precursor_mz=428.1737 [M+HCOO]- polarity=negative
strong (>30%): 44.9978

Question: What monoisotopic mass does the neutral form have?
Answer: 383.1758
Question: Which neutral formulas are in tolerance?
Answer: C20H22FN5O2 (-0.7 ppm), C14H30ClN5O3S (-0.8 ppm), C17H26ClF4N3 (+0.9 ppm), C15H22F5N5O (+2.7 ppm), C9H25ClF3N9O2 (-4.4 ppm); 33 CHNOPSFCl formulas within 5 ppm
Question: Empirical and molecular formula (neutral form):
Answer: C20H22FN5O2
Question: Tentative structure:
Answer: CNC(=O)CCCN(C)C(=O)c1cnn(-c2ccccc2F)c1-n1cccc1
Question: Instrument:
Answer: Orbitrap ID-X
Question: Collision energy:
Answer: NCE 15/20/60 merged
